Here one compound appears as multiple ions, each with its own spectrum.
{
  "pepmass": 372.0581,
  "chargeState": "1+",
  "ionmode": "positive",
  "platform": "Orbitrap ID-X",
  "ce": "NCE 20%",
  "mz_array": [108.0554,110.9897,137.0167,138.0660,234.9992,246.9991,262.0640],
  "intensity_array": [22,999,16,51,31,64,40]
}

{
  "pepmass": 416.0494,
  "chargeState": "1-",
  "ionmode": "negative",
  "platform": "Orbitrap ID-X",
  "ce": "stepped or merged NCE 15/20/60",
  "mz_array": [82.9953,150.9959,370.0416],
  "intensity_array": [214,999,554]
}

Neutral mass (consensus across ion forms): 371.0508 from 372.0581 as [M+H]+, 371.0512 from 416.0494 as [M+HCOO]-
{"formula": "C16H13N5O2S2", "fragments": "from the [M+H]+ precursor, 246.9991 C11H7N2OS2+; 234.9992 C10H7N2OS2+; 138.0660 C6H8N3O+", "name": "1-METHYL-N-({5-[3-(THIOPHEN-2-YL)-1,2,4-OXADIAZOL-5-YL]THIOPHEN-2-YL}METHYL)-1H-PYRAZOLE-5-CARBOXAMIDE", "smiles": "Cn1nccc1C(=O)NCc1ccc(-c2nc(-c3cccs3)no2)s1"}
